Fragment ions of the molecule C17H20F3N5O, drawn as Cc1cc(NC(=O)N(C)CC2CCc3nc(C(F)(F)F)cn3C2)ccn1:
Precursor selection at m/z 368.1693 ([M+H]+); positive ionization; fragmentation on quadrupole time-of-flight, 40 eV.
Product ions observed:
strong (>30%): 135.0561
medium (5-30%): 234.1220
weak (<5%): 328.1567
